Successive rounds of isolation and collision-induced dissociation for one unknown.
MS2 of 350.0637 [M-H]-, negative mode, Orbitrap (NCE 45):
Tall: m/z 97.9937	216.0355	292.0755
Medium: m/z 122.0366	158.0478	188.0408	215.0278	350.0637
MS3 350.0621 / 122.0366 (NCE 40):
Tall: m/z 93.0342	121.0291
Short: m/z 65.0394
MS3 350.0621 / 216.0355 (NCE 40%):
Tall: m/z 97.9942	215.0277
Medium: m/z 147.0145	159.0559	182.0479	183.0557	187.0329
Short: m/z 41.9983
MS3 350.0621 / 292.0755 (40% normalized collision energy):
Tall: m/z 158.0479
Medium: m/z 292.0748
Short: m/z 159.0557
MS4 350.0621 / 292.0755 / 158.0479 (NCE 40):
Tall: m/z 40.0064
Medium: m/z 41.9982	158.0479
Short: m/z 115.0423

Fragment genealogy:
C15H16N3O3S2-, minus C4H8NO2S gives C11H8N2OS-
C15H16N3O3S2-, minus C2H2S gives C13H14N3O3S-
1. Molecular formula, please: C15H17N3O3S2
2. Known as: 4-methyl-3-(1-pyrrolidinylsulfonyl)-N-(1,3-thiazol-2-yl)benzamide
3. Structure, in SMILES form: Cc1ccc(C(=O)Nc2nccs2)cc1S(=O)(=O)N1CCCC1
